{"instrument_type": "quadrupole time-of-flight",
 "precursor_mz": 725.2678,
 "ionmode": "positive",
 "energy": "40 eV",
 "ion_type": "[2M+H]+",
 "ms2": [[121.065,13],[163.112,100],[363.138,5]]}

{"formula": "C18H22N2O4S", "smiles": "CCCOc1ccc(CNC(=O)c2ccc(S(N)(=O)=O)cc2)c(C)c1"}
